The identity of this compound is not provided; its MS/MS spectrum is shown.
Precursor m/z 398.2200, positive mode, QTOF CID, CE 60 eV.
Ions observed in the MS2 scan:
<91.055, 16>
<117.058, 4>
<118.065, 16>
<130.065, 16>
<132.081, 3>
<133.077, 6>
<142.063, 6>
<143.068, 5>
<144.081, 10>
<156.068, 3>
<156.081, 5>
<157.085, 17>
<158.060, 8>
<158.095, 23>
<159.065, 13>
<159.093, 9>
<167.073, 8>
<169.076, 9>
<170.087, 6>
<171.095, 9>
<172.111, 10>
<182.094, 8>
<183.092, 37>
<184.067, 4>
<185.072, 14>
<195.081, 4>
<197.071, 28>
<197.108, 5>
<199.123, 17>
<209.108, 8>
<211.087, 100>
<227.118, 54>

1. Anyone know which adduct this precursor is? [M+H]+
2. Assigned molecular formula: C21H27N5O3
3. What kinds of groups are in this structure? amide, methoxy, benzene ring, pyrazole
4. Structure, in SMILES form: COCCc1noc(CN(C)C(=O)c2cnn(-c3ccc(C)cc3)c2C(C)C)n1
